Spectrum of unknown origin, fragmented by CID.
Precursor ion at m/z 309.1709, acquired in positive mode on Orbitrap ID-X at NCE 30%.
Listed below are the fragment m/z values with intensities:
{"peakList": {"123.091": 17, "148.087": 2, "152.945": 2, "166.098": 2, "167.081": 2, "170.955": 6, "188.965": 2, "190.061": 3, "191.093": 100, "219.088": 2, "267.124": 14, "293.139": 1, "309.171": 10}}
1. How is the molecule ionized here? [M+H]+
2. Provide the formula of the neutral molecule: C18H20N4O
3. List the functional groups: benzene ring; imidazole
4. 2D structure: C1CCCn2c(-c3nc(CC(C)c4ccccc4)no3)cnc21
